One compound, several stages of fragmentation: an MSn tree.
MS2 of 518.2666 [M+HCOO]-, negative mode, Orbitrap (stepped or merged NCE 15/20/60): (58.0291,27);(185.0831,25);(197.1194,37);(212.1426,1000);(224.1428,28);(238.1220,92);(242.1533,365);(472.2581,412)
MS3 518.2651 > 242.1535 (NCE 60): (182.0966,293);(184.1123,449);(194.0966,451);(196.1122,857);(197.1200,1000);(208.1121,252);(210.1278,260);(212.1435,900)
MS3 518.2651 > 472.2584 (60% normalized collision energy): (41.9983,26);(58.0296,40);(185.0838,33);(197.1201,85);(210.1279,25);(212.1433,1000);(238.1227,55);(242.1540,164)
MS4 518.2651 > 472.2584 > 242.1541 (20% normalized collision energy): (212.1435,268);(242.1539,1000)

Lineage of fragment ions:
C30H36N3O5- -(C14H16N2O4)-> C16H20NO-
C30H36N3O5- -(CH2O2)-> C29H34N3O3- -(C13H14N2O2)-> C16H20NO-
1. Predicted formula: C29H35N3O3
2. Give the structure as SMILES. CCc1cccc2c3c([nH]c12)C(CC)(CC(=O)NCC1CC(=O)N(Cc2ccccc2)C1)OCC3
